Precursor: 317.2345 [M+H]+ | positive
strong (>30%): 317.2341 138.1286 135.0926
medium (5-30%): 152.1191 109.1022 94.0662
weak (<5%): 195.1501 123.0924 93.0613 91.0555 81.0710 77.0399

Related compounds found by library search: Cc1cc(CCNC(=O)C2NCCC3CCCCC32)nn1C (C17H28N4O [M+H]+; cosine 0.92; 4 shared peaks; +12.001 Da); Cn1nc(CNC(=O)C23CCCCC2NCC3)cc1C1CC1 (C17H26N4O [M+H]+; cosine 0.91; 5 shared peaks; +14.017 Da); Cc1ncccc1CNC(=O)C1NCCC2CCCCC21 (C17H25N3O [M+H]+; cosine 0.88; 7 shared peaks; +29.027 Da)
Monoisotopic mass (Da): 316.2263
Formulas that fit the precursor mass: C18H28N4O (+2.9 ppm), C17H33ClN2O (-2.9 ppm), C13H28F4N4 (+7.0 ppm); 10 CHNOPSFCl formulas within 10 ppm
Which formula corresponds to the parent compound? C18H28N4O
Interpreted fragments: 138.1286 C9H16N+; 135.0926 C8H11N2+; 109.1022 C8H13+
Structure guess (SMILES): Cn1nc(C2CC2)cc1CNC(=O)C1NCCC2CCCCC21
Which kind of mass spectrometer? Bruker timsTOF Pro 2
Collision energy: 20/40/60 eV combined
Collision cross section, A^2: 183.2
